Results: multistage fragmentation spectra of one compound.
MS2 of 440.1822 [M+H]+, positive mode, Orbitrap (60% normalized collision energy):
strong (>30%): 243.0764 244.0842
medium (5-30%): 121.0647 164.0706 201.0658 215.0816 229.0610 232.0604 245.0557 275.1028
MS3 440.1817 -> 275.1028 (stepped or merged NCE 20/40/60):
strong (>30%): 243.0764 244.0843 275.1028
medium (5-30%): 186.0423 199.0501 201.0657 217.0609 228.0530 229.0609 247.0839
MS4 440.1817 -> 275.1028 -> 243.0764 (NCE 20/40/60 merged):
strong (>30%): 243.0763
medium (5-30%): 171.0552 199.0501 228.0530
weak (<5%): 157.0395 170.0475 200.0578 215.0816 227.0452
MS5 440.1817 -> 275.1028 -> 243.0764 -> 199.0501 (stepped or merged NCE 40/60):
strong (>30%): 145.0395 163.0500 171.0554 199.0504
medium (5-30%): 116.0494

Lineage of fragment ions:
C23H26N3O6+ -(C9H11NO2)-> C14H15N2O4+ -(CH4O)-> C13H11N2O3+ -(C2H4O)-> C11H7N2O2+
FORMULA: C23H25N3O6
SMILES: COc1cccc(CNC(=O)Cn2nc(-c3cc(OC)c(OC)c(OC)c3)ccc2=O)c1
